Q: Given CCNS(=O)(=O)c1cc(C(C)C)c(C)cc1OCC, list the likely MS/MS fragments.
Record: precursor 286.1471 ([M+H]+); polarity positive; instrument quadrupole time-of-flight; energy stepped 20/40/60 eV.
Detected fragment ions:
LARGE, > 30 %	197.065
MEDIUM, 5–30 %	91.055 / 105.071 / 120.094 / 133.066 / 135.081 / 182.040 / 241.090
SMALL, ≤ 5 %	77.040 / 79.056 / 103.055 / 107.086 / 115.055 / 119.086 / 121.102 / 149.097 / 151.059 / 153.038 / 181.033 / 223.079
CCS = 241.7
